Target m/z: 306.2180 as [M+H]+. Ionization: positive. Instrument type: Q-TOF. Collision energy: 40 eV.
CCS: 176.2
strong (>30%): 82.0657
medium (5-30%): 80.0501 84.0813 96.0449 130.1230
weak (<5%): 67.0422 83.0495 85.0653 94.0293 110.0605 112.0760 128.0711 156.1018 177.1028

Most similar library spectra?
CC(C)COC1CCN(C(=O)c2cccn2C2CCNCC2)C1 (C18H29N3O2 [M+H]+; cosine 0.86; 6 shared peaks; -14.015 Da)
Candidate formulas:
C10H27N9S (-0.9 ppm), C17H27N3O2 (+1.3 ppm), C14H28FN3O3 (-2.4 ppm), C10H24FN9O (+6.4 ppm), C15H26F3N3 (+9.3 ppm); 9 CHNOPSFCl formulas within 10 ppm
What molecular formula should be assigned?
C17H27N3O2
Note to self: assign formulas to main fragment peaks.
177.1028 C10H13N2O+, 130.1230 C7H16NO+, 128.0711 C6H10NO2+, 96.0449 C5H6NO+, 94.0293 C5H4NO+, 84.0813 C5H10N+, 82.0657 C5H8N+, 80.0501 C5H6N+
Which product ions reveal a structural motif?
84.0813 = tetrahydropyridinium (piperidine type)
Structure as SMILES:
CCOCC1CCN(C(=O)c2cccn2C2CCNCC2)C1
